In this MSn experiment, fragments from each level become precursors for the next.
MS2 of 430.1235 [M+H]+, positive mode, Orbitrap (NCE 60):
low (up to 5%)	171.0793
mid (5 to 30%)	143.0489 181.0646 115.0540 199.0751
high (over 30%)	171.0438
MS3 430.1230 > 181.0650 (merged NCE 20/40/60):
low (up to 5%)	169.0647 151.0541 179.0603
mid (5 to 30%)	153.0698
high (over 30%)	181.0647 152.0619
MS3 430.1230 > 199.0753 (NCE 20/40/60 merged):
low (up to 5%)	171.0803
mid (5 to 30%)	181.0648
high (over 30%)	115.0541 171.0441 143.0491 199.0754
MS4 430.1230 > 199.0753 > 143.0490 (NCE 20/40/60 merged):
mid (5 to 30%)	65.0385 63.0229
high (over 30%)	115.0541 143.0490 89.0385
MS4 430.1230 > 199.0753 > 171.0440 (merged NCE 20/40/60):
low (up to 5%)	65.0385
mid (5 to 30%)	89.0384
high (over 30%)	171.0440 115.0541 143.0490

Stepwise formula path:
C21H21FN3O4S+ -(C8H12FN3O3S)-> C13H9O+
C21H21FN3O4S+ -(C8H10FN3O2S)-> C13H11O2+ -(C3H4O)-> C10H7O+
C21H21FN3O4S+ -(C8H10FN3O2S)-> C13H11O2+ -(C2H4)-> C11H7O2+
Which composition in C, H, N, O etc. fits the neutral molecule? C21H20FN3O4S
Give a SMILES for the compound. CCOc1ccc2ccccc2c1C(=O)Nc1cc2c(cc1F)N(C)S(=O)(=O)N2C
